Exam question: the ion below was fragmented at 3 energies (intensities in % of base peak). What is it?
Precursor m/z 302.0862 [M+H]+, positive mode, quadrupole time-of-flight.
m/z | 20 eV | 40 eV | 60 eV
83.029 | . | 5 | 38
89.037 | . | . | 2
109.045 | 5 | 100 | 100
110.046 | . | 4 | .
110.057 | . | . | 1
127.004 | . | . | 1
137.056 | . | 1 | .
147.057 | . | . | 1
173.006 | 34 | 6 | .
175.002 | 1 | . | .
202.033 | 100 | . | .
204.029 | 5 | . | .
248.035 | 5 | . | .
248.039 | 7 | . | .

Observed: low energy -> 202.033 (C8H9FNO2S+) base peak; high energy -> 109.045 (C7H6F+) base peak.
Which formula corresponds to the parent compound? C13H16FNO4S. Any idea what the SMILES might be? Cc1ccc(F)cc1S(=O)(=O)N(CC(=O)O)CC1CC1.
